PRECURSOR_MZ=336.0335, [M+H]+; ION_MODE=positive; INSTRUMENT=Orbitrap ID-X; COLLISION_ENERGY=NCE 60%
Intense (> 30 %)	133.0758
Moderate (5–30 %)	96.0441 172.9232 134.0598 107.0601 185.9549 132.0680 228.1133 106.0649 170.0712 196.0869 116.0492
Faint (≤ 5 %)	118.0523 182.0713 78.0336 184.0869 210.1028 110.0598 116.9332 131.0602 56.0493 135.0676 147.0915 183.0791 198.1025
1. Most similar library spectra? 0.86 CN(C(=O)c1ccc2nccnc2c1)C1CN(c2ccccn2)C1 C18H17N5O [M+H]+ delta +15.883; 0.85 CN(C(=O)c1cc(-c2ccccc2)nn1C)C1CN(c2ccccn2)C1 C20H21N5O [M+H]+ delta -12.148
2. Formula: C14H14BrN3O2
3. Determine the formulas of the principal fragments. 172.9232 C5H2BrO2+, 134.0598 C8H8NO+, 133.0758 C8H9N2+, 107.0601 C6H7N2+, 96.0441 C5H6NO+
4. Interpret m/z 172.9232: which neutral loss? C9H13N3
5. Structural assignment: c1cc(C(=O)N(C)C2CN(c3ccccn3)C2)oc1Br
